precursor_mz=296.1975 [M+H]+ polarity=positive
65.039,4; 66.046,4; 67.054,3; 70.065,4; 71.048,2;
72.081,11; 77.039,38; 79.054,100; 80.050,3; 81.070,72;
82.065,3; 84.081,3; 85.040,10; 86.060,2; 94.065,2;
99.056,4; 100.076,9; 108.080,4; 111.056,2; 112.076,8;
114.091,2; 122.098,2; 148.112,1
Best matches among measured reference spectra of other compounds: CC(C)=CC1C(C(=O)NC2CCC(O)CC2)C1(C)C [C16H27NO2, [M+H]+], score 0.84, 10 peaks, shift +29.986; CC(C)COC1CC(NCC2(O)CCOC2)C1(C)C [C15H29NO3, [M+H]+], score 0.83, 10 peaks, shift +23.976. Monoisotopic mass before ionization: 295.1896. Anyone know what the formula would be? C15H25N3O3. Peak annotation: 112.076 C6H10NO+, 100.076 C5H10NO+, 85.040 C3H5N2O+, 81.070 C6H9+, 79.054 C6H7+, 77.039 C6H5+, 72.081 C4H10N+, 66.046 C5H6+. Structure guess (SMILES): COCC1(CN2CC(C)OC(c3nnc(C)o3)C2)CCC1. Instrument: Bruker timsTOF Pro 2. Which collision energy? 60 eV. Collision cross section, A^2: 173.1.
